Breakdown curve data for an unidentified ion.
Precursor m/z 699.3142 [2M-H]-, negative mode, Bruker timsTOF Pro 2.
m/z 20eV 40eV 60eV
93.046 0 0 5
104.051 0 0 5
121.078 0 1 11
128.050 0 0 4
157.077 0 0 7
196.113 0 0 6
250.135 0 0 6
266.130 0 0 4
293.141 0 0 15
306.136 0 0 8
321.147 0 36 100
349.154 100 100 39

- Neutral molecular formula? C17H18N8O
- Translate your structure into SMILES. O=C(Nc1ccc(-c2nnn[nH]2)cc1)C1CCN(c2cnccn2)CC1
- Name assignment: 1-(pyrazin-2-yl)-N-[4-(1H-1,2,3,4-tetrazol-5-yl)phenyl]piperidine-4-carboxamide
